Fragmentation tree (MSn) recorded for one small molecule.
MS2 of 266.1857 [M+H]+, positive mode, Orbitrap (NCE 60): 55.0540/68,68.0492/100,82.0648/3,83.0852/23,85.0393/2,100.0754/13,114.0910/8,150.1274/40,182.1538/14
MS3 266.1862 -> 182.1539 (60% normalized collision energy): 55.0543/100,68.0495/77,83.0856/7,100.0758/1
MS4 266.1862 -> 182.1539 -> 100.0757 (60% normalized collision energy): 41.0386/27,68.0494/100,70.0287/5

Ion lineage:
C14H24N3O2+ -(C3H4N2O)-> C11H20NO+ -(C6H10)-> C5H10NO+
1. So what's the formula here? C14H23N3O2
2. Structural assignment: COC1CC(c2nnc(C)o2)N(CC2CCCC2)C1
